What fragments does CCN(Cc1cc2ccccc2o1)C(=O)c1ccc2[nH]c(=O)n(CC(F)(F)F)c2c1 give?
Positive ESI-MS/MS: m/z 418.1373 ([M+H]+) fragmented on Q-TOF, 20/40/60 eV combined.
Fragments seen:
m/z,Int.
77.040,2
103.055,3
131.050,100
215.043,7
243.039,53
300.096,2
418.139,12
CCS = 194.2
